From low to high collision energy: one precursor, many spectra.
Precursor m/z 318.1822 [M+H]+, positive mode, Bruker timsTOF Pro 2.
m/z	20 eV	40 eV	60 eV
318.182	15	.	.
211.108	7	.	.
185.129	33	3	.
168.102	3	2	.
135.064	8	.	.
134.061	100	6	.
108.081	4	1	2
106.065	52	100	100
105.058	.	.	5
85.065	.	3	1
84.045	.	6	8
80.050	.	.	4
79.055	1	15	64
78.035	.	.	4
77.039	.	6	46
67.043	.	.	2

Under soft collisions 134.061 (C8H8NO+) leads; under hard collisions 106.065 (C7H8N+) leads.
Fragments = 185.129 C9H17N2O2+, 134.061 C8H8NO+, 106.065 C7H8N+, 79.055 C6H7+, 77.039 C6H5+
Formula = C17H23N3O3
Smiles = O=C1CCC(NC(=O)c2[nH]ccc2C2CC2)C(C2CCCO2)N1
